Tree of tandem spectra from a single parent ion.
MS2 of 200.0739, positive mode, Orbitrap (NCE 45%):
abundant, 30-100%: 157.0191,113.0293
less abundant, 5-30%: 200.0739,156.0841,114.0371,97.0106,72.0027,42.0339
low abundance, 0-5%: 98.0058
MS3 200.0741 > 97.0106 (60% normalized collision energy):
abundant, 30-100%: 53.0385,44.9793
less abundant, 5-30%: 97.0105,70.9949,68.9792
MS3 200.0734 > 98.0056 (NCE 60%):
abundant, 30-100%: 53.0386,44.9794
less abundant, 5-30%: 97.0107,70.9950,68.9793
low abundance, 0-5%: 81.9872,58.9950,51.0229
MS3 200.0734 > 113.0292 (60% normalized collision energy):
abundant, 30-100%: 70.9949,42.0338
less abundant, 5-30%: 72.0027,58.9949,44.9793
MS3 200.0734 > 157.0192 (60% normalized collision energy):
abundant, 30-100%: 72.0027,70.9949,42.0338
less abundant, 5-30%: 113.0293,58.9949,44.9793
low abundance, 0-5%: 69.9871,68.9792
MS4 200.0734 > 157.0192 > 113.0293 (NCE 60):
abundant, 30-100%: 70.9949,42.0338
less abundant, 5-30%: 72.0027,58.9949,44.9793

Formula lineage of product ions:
C9H14NO2S+ -(C4H9NO2)-> C5H5S+
C9H14NO2S+ -(C5H10O2)-> C4H4NS+
C9H14NO2S+ -(C4H7O2)-> C5H7NS+
C9H14NO2S+ -(C3H7)-> C6H7NO2S+ -(CO2)-> C5H7NS+
Adduct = [M+H]+
Formula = C9H13NO2S
Smiles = Cc1nc(CC(C)C)c(C(=O)O)s1
Name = 2-methyl-4-(2-methylpropyl)-1,3-thiazole-5-carboxylic acid
